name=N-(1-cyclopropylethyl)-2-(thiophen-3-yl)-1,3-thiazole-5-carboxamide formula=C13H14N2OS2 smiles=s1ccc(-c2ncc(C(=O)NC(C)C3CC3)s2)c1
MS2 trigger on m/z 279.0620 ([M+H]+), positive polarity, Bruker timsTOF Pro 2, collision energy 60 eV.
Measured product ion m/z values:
Peak m/z	abundance	label
167.9940	1.000	C7H6NS2+
136.0217	0.295
135.0137	0.043
126.9675	0.451
124.0219	0.267
123.0141	0.232
110.0062	0.471
97.0109	0.107
Ion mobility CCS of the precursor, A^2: 167.5
